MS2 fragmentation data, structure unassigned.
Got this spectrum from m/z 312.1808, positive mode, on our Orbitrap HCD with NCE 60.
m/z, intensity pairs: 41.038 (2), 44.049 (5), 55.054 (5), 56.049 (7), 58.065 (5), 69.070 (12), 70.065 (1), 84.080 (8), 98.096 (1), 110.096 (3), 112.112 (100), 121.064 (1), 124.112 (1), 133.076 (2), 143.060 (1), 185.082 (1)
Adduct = [M+H]+
Formula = C17H21N5O
Name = 3-(5-METHYL-1,2,4-OXADIAZOL-3-YL)-1-[2-(PIPERIDIN-1-YL)ETHYL]-1H-INDAZOLE
Smiles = Cc1nc(-c2nn(CCN3CCCCC3)c3ccccc23)no1
